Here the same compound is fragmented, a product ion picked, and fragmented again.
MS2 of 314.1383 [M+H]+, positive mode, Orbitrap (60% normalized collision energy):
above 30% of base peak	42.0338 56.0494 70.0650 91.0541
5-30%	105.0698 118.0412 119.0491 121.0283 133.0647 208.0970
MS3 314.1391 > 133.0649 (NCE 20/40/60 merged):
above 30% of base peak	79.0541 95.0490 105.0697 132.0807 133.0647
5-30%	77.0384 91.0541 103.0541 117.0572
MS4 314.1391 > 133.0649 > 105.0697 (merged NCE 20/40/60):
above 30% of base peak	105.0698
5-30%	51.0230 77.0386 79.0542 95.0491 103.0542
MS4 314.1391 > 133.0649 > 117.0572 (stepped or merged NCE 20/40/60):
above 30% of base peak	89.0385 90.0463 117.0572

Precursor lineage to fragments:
C18H20NO4+ -(C9H11NO3)-> C9H9O+ -(CO)-> C8H9+
Q: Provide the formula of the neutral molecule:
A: C18H19NO4
Q: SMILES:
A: O=C(O)c1cccc(OCCN2CCOc3ccccc3C2)c1
